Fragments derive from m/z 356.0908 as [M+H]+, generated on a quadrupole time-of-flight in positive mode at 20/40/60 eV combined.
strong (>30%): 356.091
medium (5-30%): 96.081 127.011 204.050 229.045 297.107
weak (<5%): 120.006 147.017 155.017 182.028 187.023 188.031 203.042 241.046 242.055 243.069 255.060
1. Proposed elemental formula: C13H12F3N7S
2. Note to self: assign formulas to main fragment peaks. 187.023 C6H2F3N4+
3. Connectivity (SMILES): FC(F)(F)c1cc(Sc2nnc3n2CCCCC3)n2ncnc2n1
